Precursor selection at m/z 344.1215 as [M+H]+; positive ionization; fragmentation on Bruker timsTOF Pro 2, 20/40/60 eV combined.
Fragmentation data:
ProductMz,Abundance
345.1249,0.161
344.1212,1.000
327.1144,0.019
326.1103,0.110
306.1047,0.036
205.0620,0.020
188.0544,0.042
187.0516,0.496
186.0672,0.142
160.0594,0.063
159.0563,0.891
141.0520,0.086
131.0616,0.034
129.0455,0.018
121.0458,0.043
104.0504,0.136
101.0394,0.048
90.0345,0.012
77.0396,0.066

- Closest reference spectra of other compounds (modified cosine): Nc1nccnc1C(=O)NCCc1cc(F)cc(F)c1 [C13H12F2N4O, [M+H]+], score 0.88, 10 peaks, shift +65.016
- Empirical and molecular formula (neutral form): C18H15F2N3O2
- Inferred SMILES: Cn1nc(C(=O)NCCc2cc(F)cc(F)c2)c(=O)c2ccccc21
